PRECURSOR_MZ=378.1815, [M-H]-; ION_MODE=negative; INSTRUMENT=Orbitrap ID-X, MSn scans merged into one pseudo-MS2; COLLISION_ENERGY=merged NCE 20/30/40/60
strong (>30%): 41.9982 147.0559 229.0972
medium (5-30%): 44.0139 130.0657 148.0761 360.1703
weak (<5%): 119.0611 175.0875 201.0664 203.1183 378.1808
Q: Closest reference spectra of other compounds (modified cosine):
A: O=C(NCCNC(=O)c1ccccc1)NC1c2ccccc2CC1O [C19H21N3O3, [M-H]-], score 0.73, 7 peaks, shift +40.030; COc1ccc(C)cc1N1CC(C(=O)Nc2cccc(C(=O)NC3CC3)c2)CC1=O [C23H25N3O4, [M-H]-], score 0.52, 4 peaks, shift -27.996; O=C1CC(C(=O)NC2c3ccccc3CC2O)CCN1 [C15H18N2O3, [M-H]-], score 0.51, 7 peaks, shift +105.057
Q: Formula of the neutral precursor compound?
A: C22H25N3O3
Q: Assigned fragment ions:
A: 229.0972 C13H13N2O2-; 147.0559 C8H7N2O-; 41.9982 CNO-
Q: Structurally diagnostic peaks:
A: 41.9982 = cyanate
Q: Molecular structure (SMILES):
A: O=C(NCc1cccc(NC(=O)C2CCC2)c1)NC1c2ccccc2CC1O
